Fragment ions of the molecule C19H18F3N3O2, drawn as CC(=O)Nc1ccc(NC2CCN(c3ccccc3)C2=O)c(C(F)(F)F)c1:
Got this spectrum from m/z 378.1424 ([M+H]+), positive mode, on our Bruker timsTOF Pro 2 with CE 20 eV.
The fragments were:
#1 106.0654:8 <C7H8N+>
#2 225.0838:5 <C11H11F2N2O+>
#3 245.0903:8 <C11H12F3N2O+>
#4 292.1443:4 <C18H18N3O+>
#5 310.1349:9 <C18H17FN3O+>
#6 318.1247:3 <C19H16N3O2+>
#7 330.1413:7 <C18H18F2N3O+>
#8 338.1306:23 <C19H17FN3O2+>
#9 358.1369:100 <C19H18F2N3O2+>
#10 378.1425:6 <C19H19F3N3O2+>
Collision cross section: 188.4
